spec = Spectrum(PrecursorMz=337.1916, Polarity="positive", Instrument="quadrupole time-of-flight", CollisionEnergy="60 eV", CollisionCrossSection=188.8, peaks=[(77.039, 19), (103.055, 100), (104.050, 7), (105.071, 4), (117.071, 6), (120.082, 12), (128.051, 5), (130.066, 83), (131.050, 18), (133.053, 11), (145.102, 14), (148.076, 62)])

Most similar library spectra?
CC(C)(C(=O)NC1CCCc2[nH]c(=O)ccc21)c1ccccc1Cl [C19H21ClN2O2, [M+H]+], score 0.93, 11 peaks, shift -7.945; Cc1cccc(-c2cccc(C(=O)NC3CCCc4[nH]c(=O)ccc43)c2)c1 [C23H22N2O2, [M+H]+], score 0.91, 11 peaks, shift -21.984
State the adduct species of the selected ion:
[M+H]+
Suggest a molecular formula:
C21H24N2O2
Fragment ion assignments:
148.076 C9H10NO+, 131.050 C9H7O+, 130.066 C9H8N+, 103.055 C8H7+, 77.039 C6H5+
Compute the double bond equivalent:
11
Structure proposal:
O=C(Cc1ccc2c(c1)CCCC2)NC1CCCc2[nH]c(=O)ccc21
Which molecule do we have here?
N-(2-oxo-1,2,5,6,7,8-hexahydroquinolin-5-yl)-2-(5,6,7,8-tetrahydronaphthalen-2-yl)acetamide
